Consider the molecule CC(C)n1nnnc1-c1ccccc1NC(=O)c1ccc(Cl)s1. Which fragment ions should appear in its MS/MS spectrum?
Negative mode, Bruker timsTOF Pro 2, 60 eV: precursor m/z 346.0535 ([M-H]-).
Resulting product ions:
211.0206 4
174.1038 3
158.0726 7 C9H8N3-
158.0365 32
142.0405 16
132.0568 29
131.0492 26
116.9567 39 C4H2ClS-
102.0344 5 C7H4N-
80.9809 100 C4HS-
CCS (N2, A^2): 175.8
